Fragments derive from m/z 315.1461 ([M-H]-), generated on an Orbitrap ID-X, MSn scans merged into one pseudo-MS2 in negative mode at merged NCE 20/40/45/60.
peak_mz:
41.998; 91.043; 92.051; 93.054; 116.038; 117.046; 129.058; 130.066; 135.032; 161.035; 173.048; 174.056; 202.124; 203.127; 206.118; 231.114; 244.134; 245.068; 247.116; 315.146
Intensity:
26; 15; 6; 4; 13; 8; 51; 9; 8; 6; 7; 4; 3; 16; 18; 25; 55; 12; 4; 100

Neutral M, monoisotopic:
316.1535
Determine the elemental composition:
C16H20N4O3
Which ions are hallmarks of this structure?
41.998 = cyanate
Ring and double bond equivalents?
9
Give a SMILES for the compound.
CCCCCOC(=O)c1ccc(Nc2nc(=O)[nH]nc2C)cc1
